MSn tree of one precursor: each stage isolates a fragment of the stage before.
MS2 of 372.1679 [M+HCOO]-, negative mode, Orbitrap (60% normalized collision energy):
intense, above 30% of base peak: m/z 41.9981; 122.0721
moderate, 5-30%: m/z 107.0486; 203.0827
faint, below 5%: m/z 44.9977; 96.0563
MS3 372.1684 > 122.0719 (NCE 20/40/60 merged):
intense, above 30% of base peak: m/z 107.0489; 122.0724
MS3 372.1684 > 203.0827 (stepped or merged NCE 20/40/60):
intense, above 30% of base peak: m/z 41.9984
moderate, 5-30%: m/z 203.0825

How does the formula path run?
C18H22N5O4- -(C12H14N2O4)-> C6H8N3-
C18H22N5O4- -(C7H11N3O2)-> C11H11N2O2-
Question: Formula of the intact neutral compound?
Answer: C17H21N5O2
Question: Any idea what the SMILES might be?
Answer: CCc1nc(C(C)NC(=O)c2ccc3c(c2)CCN3C(C)=O)n[nH]1
